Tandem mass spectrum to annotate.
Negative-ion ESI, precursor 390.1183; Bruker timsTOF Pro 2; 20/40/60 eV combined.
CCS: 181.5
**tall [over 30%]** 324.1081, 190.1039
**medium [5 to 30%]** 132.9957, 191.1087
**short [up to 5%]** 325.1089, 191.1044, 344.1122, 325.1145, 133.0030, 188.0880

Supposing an [M+HCOO]- ion, M works out to 390.1183 - 44.9982 = 345.1201 Da.
Elemental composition C16H21F2NO3S (-2.7 ppm, RDBE 6), picked from 66 formulas within 10 ppm.
Reading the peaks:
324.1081 C16H19FNO3S-, loss of CH3FO2
190.1039 C12H13FN-, loss of C5H9FO5S
Thus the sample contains N-{[1-(2,6-difluorophenyl)cyclopentyl]methyl}-2-methanesulfonylpropanamide (C16H21F2NO3S), drawn as CC(C(=O)NCC1(c2c(F)cccc2F)CCCC1)S(C)(=O)=O.
